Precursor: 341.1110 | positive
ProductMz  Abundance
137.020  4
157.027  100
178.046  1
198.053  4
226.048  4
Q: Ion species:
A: [M+H]+
Q: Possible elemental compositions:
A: C16H15F3N2O3 (+0.7 ppm), C17H19F2O3P (-0.8 ppm), C9H21ClF3N4O2P (-1.6 ppm), C20H18FO2P (+2.6 ppm), C9H21ClN8S2 (+5.3 ppm); 90 CHNOPSFCl formulas within 10 ppm
Q: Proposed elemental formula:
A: C16H15F3N2O3
Q: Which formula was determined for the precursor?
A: C16H16F3N2O3+
Q: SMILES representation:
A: N(CC(=O)O)(C(=O)c1cc2cc(C(F)(F)F)ccc2n1C)C1CC1
Q: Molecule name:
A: 2-{N-cyclopropyl-1-[1-methyl-5-(trifluoromethyl)-1H-indol-2-yl]formamido}acetic acid
Q: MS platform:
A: Bruker timsTOF Pro 2
Q: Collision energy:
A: 60 eV
Q: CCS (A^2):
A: 244.9
